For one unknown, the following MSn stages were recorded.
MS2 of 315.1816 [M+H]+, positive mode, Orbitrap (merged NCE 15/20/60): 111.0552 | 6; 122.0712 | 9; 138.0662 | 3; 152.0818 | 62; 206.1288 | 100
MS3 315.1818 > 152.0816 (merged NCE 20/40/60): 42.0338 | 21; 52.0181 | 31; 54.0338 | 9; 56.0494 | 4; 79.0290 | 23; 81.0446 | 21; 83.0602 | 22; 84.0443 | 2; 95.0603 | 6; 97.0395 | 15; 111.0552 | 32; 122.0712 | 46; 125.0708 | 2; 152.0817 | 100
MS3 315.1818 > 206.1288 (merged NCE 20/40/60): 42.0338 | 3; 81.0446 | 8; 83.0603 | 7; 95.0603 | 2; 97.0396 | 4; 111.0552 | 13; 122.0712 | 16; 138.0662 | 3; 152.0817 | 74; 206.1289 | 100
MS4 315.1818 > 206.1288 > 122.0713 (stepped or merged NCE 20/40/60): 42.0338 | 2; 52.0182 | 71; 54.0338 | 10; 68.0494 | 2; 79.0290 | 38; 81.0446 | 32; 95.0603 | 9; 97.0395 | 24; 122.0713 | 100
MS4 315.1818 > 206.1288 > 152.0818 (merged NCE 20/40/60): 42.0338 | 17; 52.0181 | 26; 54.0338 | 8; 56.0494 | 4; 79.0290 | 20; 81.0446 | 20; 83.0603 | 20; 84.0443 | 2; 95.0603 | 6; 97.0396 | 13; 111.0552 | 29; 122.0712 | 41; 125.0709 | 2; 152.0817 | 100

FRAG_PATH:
C17H23N4O2+ -(C10H13NO)-> C7H10N3O+
C17H23N4O2+ -(C6H7NO)-> C11H16N3O+ -(C5H8O)-> C6H8N3+
C17H23N4O2+ -(C6H7NO)-> C11H16N3O+ -(C4H6)-> C7H10N3O+
Q: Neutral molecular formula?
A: C17H22N4O2
Q: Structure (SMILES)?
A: COc1nccnc1N1CCCC(COc2ccnc(C)c2)C1
Q: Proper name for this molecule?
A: 2-methoxy-3-(3-{[(2-methylpyridin-4-yl)oxy]methyl}piperidin-1-yl)pyrazine
